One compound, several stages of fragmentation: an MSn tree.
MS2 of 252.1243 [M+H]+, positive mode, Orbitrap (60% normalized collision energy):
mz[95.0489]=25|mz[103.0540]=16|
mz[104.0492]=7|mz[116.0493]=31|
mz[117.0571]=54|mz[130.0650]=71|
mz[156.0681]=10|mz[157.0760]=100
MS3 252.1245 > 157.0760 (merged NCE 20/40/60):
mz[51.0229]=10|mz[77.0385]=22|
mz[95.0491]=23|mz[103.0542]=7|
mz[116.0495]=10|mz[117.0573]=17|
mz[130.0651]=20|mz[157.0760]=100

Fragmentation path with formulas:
C14H14N5+ -(C4H5N3)-> C10H9N2+
Q: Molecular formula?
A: C14H13N5
Q: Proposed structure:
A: c1ccc(-n2ccc(CNc3cnccn3)n2)cc1
Q: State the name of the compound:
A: N-[(1-phenyl-1H-pyrazol-3-yl)methyl]pyrazin-2-amine
